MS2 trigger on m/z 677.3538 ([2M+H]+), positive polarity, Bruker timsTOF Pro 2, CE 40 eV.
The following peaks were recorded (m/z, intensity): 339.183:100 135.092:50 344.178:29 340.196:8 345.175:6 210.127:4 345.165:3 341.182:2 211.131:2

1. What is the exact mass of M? 338.1743
2. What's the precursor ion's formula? C38H45N8O4+
3. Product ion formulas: 339.183 C19H23N4O2+; 135.092 C8H11N2+
4. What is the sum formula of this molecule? C19H22N4O2
5. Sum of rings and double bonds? 11
6. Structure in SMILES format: o1c(C(C)NC(=O)NC2CCCc3c2cnn3C)cc2ccccc12
